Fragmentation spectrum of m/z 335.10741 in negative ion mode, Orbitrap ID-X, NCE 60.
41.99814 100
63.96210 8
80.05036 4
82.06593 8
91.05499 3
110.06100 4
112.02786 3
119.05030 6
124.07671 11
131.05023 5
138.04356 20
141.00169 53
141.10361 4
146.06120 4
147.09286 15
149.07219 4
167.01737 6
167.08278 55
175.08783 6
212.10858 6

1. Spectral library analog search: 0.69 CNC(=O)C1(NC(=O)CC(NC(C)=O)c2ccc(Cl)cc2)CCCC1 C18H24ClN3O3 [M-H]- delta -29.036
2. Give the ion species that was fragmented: [M-H]-
3. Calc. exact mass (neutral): 336.1144
4. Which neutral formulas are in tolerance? C16H20N2O4S (+0.9 ppm), C9H14F6N6O (+4.0 ppm), C12H19F2N4O3P (-4.8 ppm); 42 CHNOPSFCl formulas within 5 ppm
5. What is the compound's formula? C16H20N2O4S
6. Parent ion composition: C16H19N2O4S-
7. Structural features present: amide, sulfone, benzene ring
8. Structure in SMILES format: CNC(=O)C1(NC(=O)C2Cc3ccccc3S2(=O)=O)CCCC1
